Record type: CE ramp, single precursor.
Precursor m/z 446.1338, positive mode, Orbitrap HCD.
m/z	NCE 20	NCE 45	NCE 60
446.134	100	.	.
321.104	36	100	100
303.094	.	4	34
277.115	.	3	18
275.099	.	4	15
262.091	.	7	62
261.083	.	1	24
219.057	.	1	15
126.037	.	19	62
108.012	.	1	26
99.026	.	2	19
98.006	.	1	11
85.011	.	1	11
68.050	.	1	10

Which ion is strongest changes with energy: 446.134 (C26H25NO2PS+) at the low end, 321.104 (C20H18O2P+) at the high end.
Which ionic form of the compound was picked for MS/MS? [M]+. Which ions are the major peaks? 321.104 C20H18O2P+, 303.094 C20H16OP+, 277.115 C19H18P+, 275.099 C19H16P+, 261.083 C18H14P+, 126.037 C6H8NS+, 98.006 C4H4NS+. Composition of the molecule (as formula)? C26H25NO2PS+. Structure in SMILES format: Cc1ncsc1CCOC(=O)C[P+](c1ccccc1)(c1ccccc1)c1ccccc1.
